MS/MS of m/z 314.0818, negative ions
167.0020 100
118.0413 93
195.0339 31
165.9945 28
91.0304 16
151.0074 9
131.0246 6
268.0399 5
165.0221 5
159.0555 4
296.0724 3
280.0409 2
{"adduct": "[M-H]-", "candidate_formulas": "C12H14F5NO3 (-1.0 ppm), C15H14ClN5O (+1.2 ppm), C14H19Cl2N3O (-4.6 ppm), C9H15F6NO4 (-4.6 ppm), C10H22NO6PS (-4.7 ppm); 57 CHNOPSFCl formulas within 10 ppm", "formula": "C15H14ClN5O", "smiles": "CCNc1ccc(Cl)cc1NC(=O)c1ccc2nncn2c1", "name": "N-[5-chloro-2-(ethylamino)phenyl]-[1,2,4]triazolo[4,3-a]pyridine-6-carboxamide", "instrument": "Bruker timsTOF Pro 2", "collision_energy": "40 eV", "ccs": "175.1"}
